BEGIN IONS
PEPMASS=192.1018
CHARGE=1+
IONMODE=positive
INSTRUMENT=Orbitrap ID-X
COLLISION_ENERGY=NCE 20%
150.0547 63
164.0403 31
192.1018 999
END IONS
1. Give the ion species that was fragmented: [M+H]+
2. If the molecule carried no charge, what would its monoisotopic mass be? 191.0946
3. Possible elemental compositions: C11H13NO2 (-0.6 ppm), C6H14ClN5 (+3.9 ppm)
4. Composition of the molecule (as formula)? C11H13NO2
5. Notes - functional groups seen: carboxylic acid, aniline nitrogen, benzene ring, pyrrolidine
6. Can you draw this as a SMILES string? O=C(O)c1cccc(N2CCCC2)c1
